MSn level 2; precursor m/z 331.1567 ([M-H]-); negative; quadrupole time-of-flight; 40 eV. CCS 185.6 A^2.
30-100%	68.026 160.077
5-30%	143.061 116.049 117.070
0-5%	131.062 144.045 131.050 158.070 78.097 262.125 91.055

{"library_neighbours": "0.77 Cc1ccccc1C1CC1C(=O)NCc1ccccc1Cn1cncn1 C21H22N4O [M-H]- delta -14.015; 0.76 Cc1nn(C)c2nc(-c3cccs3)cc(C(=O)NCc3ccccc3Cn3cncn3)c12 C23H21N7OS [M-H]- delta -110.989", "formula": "C20H20N4O", "fragments": "160.077 C10H10NO-, 143.061 C9H7N2-, 68.026 C2H2N3-", "rdbe": "13", "name": "2-phenyl-N-({2-[(1H-1,2,4-triazol-1-yl)methyl]phenyl}methyl)cyclopropane-1-carboxamide", "smiles": "O=C(NCc1ccccc1Cn1cncn1)C1CC1c1ccccc1"}
